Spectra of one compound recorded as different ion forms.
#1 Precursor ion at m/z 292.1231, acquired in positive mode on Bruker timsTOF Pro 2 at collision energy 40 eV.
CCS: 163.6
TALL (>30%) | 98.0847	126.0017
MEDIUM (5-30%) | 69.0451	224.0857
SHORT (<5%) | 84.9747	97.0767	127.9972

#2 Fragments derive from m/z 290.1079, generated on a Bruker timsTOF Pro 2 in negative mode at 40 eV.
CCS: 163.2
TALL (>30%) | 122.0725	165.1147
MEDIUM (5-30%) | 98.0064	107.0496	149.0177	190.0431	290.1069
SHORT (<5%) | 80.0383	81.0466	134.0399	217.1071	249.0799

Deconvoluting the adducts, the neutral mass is 291.1158 from 292.1231 as [M+H]+; 291.1152 from 290.1079 as [M-H]-.
formula	C13H17N5OS
fragments	from the [M+H]+ precursor, 224.0857 C10H14N3OS+, 126.0017 C5H4NOS+, 98.0847 C5H10N2+, 97.0767 C5H9N2+, 69.0451 C3H5N2+
name	2-(1H-imidazol-2-yl)-1-methyl-4-(3-methyl-1,2-thiazole-4-carbonyl)piperazine
smiles	O=C(c1csnc1C)N1CCN(C)C(c2ncc[nH]2)C1
